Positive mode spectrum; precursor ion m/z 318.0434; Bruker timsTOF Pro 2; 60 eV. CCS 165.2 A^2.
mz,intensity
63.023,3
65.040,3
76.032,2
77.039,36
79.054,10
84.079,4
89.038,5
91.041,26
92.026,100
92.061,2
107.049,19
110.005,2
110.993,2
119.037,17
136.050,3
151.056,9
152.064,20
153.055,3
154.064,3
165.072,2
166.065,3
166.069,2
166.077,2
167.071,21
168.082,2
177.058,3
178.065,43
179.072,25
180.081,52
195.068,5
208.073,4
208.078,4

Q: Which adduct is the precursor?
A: [M+H-NH3]+
Q: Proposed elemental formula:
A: C15H14N2O5S
Q: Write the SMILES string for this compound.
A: Cc1ccc(C(=O)O)cc1S(=O)(=O)Nc1ccccc1C(N)=O
